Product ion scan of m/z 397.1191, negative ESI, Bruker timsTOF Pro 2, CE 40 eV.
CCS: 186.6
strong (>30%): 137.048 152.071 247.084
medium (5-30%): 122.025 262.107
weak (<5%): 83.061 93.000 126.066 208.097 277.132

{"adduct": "[M-H]-", "formula": "C16H22N4O6S", "groups": "amide, sulfone, methoxy, benzene ring", "smiles": "CCCn1c(O)nnc1S(=O)(=O)C(C)C(=O)Nc1ccc(OC)c(OC)c1"}
